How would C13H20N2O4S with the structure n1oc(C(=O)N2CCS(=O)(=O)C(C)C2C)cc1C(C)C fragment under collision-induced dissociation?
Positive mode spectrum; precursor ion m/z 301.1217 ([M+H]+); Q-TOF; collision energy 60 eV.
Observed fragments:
+++ over 30%:
138.0557 [C7H8NO2+]	68.0147 [C3H2NO+]
++ 5 to 30%:
84.0816 [C5H10N+]	72.0455 [C3H6NO+]	96.0449 [C5H6NO+]	84.0451 [C4H6NO+]	110.0619	86.0074 [C3H4NS+]
Collision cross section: 172.8
